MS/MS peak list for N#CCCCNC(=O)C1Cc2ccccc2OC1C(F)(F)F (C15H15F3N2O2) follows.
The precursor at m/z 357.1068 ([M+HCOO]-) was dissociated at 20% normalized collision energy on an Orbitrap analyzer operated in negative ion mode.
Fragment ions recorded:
strong (>30%): 251.082 311.101 271.088
medium (5-30%): 291.095 44.998 213.103
weak (<5%): 93.045 224.071 147.045 223.051
